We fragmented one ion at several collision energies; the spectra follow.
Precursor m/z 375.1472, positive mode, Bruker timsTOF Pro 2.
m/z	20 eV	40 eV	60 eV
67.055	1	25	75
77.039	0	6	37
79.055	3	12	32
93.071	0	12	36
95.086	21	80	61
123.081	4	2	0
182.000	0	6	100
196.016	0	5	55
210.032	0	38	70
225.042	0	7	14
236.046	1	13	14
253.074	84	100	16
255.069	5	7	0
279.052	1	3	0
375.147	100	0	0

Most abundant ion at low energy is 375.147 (C16H22F3N4OS+); at high energy it is 182.000 (C4H3F3N3S+).
Adduct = [M+H]+
Formula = C16H21F3N4OS
Smiles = C=CCC(CC=C)C(=O)N1CCCN(c2nnc(C(F)(F)F)s2)CC1
